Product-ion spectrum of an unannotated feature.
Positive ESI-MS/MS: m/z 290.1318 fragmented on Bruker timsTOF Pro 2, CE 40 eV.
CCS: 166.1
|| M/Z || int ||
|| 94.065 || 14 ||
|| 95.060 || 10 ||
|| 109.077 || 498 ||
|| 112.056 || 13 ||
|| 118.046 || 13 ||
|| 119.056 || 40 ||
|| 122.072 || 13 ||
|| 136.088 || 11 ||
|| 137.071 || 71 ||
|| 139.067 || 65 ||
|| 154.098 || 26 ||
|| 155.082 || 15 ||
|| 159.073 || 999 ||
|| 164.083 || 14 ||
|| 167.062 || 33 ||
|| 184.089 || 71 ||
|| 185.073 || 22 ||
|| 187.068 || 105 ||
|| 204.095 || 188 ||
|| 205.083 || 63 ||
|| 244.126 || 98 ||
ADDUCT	[M+H]+
FORMULA	C12H17F2N3O3
NAME	2-{2-[1-(difluoromethyl)-3,5-dimethyl-1H-pyrazol-4-yl]acetamido}-2-methylpropanoic acid
SMILES	Cc1nn(C(F)F)c(C)c1CC(=O)NC(C)(C)C(=O)O
